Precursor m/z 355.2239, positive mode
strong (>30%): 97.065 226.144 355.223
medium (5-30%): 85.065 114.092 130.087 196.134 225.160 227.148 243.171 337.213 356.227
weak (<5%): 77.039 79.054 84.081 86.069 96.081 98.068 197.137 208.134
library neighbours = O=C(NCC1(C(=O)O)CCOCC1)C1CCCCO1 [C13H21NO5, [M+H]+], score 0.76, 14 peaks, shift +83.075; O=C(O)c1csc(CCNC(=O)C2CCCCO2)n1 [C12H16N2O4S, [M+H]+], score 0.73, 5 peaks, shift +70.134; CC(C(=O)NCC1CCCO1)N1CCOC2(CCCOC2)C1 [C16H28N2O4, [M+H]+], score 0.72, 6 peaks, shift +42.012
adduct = [M+H]+
neutral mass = 354.2155
candidate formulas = C16H35FN2OS2 (-2.4 ppm), C18H30N2O5 (+3.3 ppm), C21H35ClS (+5.1 ppm), C13H28F2N6O3 (-7.0 ppm), C18H33ClF2O2 (+8.2 ppm); 32 CHNOPSFCl formulas within 10 ppm
formula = C18H30N2O5
groups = amide
smiles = C1CCCC(C(=O)NCC2(NC(=O)C3CCCCO3)CCOCC2)O1
name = N-(4-{[(oxan-2-yl)formamido]methyl}oxan-4-yl)oxane-2-carboxamide
instrument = Bruker timsTOF Pro 2
collision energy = stepped 20/40/60 eV
ccs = 189.2
